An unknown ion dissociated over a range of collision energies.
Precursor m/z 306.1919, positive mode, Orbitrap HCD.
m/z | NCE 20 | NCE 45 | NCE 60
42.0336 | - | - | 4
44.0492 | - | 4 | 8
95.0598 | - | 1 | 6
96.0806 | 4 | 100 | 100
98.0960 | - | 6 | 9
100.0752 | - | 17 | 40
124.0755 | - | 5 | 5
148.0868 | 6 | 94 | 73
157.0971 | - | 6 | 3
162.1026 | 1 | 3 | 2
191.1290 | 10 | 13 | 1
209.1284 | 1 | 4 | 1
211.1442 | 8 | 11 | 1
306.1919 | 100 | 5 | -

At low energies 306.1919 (C15H24N5O2+) dominates the spectrum; 96.0806 (C6H10N+) does so at high energies.
Adduct: [M+H]+
Fragments: 211.1442 C11H19N2O2+, 191.1290 C10H15N4+, 148.0868 C8H10N3+, 100.0752 C5H10NO+, 96.0806 C6H10N+
Formula: C15H23N5O2
Smiles: O=C(CN1CCC(Nc2ccncn2)CC1)N1CCOCC1
